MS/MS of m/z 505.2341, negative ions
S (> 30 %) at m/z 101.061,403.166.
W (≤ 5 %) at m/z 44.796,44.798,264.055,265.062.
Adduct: [M-H]-
Neutral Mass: 506.2435
Formula: C28H39ClO6
Rdbe: 9
Smiles: CC(=CCc1c(O)c(Cl)c(C)c(C=O)c1O)C(CC1(C)C(C)CCC(=O)C1C)OC(=O)CC(C)C
Name: Cylindrol A4
Instrument: Orbitrap ID-X
Collision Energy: 30% (normalized)
